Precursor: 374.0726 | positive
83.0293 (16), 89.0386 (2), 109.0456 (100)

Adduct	[M+H]+
Neutral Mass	373.0645
Candidate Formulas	C16H10ClF2N7 (-0.3 ppm), C16H12FN5O3S (+2.2 ppm), C13H16N3O8P (-5.8 ppm); 150 CHNOPSFCl formulas within 10 ppm
Formula	C16H12FN5O3S
Smiles	O=C(NCc1ccccc1F)c1nc2n(n1)-c1ccccc1S(=O)(=O)N2
Instrument	Bruker timsTOF Pro 2
Collision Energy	60 eV
Ccs	185.5
